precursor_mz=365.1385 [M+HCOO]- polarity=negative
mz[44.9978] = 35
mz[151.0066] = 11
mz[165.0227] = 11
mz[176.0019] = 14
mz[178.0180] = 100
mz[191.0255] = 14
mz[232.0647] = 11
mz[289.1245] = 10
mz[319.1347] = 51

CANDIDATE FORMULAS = C16H21ClN4O (-0.3 ppm), C13H24N2O5S (-0.9 ppm), C12H22FN4O3P (-3.3 ppm), C9H18ClFN10 (+4.5 ppm); 21 CHNOPSFCl formulas within 5 ppm
FORMULA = C16H21ClN4O
FRAGMENTS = 178.0180 C8H5ClN3-; 176.0019 C8H3ClN3-; 165.0227 C8H6ClN2-
RDBE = 8
GROUPS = tertiary amine, benzene ring, morpholine, pyrimidine, aryl chloride
SMILES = O1CCN(CCCCNc2ncnc3cc(Cl)ccc23)CC1
INSTRUMENT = Orbitrap ID-X
COLLISION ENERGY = NCE 60
